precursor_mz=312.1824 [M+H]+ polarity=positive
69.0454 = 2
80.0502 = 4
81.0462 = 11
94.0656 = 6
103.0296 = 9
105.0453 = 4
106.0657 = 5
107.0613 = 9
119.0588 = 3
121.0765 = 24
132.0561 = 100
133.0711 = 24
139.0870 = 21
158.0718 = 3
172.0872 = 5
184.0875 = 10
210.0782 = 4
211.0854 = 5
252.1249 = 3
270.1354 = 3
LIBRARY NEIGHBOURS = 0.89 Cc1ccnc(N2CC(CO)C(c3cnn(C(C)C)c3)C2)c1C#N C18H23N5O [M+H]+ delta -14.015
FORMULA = C17H21N5O
PRECURSOR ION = C17H22N5O+
FRAGMENTS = 139.0870 C7H11N2O+, 132.0561 C7H6N3+, 121.0765 C7H9N2+
SMILES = CC(C)n1cc(C2CN(c3cccc(C#N)n3)CC2CO)cn1
NAME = 6-[(3S,4R)-3-(hydroxymethyl)-4-[1-(propan-2-yl)-1H-pyrazol-4-yl]pyrrolidin-1-yl]pyridine-2-carbonitrile
INSTRUMENT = Bruker timsTOF Pro 2
COLLISION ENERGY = 40 eV
CCS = 172.9
